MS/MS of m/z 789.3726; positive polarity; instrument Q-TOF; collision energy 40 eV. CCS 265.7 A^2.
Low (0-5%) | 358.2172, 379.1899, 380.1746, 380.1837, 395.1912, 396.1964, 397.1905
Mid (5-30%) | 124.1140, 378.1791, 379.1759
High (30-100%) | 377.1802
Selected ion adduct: [2M+H]+
Molecule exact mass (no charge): 394.1823
Which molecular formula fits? C21H28ClFN2O2
Fragment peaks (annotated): 124.1140 C8H14N+
Name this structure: N-{[1-(3-chloro-2-fluorophenyl)cyclopentyl]methyl}-4-cyclopropyl-4-hydroxypiperidine-1-carboxamide
Connectivity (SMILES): O=C(NCC1(c2cccc(Cl)c2F)CCCC1)N1CCC(O)(C2CC2)CC1
